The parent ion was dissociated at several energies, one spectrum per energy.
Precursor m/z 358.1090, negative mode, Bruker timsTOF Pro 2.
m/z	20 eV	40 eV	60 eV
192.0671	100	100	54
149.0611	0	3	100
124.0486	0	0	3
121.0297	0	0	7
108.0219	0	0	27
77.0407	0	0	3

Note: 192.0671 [C10H10NO3-] is the top peak at low CE, replaced by 149.0611 [C9H9O2-] once the energy is high.
Q: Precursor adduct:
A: [M-H]-
Q: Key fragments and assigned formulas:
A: 192.0671 C10H10NO3-, 149.0611 C9H9O2-, 108.0219 C6H4O2-
Q: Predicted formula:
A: C19H18FNO5
Q: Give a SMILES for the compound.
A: N(CC(C(=O)O)c1ccc(F)cc1)C(=O)c1ccc2c(c1)OCCCO2
